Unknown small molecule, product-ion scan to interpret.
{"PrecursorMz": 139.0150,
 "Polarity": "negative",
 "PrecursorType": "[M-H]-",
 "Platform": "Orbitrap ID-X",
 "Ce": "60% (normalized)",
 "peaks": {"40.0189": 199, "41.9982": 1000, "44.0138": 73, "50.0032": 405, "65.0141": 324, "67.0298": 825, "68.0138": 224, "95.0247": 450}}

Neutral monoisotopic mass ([M-H]-): 139.0150 + 1.0073 = 140.0223 Da
5 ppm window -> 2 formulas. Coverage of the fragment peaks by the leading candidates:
C5H4N2O3 +0.6 ppm, 100%
C3H6F2N2S +2.1 ppm, 29%
Peak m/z 41.9982 is consistent with CNO-, a subformula of C5H4N2O3 but not of C3H6F2N2S.
Preferred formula C5H4N2O3 -- +0.6 ppm, RDBE 5, strongest fragment support.
Main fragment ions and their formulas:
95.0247 C4H3N2O-, loss of carbon dioxide (CO2)
67.0298 C3H3N2-, loss of C2O3
65.0141 C3HN2-, loss of C2H2O3
41.9982 CNO-, loss of C4H3NO2; cyanate
Formula C5H4N2O3 - structure O=C(O)c1c[nH]c(=O)cn1.
What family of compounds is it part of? Organoheterocyclic compounds > Diazines > Pyrazines
